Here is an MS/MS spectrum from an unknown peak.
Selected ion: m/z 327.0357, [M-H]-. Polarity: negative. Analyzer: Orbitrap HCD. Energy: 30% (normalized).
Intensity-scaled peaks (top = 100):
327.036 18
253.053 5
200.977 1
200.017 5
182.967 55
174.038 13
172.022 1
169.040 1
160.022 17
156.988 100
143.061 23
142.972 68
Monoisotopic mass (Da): 328.0437. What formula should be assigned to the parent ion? C17H12ClN2OS-. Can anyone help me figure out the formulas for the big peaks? 200.017 C11H6NOS-, 182.967 C8H4ClOS-, 156.988 C7H6ClS-, 143.061 C9H7N2-, 142.972 C6H4ClS-. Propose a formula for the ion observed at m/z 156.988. C7H6ClS-. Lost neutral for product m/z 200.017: C6H6ClN. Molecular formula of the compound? C17H13ClN2OS. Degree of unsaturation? 12. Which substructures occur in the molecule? amide, thioether, benzene ring, pyridine, aryl chloride. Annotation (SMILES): O=C(CSc1ccc(Cl)cc1)Nc1cccc2ncccc12.
